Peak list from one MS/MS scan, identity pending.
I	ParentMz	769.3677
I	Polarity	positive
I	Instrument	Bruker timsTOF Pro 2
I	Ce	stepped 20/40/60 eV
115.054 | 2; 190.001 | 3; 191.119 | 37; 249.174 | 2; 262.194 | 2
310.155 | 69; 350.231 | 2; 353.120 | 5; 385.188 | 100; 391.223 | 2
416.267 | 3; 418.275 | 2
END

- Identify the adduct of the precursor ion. [2M+H]+
- What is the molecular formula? C20H24N4O4
- Compound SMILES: Cn1cc(C(=O)Nc2ccc(C(=O)NCC(=O)O)cc2)c(C2CCCCC2)n1
